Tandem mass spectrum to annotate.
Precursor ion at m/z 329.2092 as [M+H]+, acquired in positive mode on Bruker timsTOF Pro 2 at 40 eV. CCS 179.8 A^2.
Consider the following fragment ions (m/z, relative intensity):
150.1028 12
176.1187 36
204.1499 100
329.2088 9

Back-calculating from [M+H]+, 329.2092 - 1.0073 yields a neutral mass of 328.2019 Da.
Of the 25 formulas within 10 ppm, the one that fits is C17H24N6O (+2.3 ppm, RDBE 9).
How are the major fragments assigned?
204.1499 C12H18N3+, loss of C5H7N3O
176.1187 C10H14N3+, loss of C7H11N3O
150.1028 C8H12N3+, loss of C9H13N3O
Likely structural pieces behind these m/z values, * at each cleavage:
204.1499 *C1CCCN(c2cc(C)nc(CC)n2)C1
Annotation: CCc1nc(C)cc(N2CCCC(n3ccc(C(=O)NC)n3)C2)n1, C17H24N6O
Stereochemistry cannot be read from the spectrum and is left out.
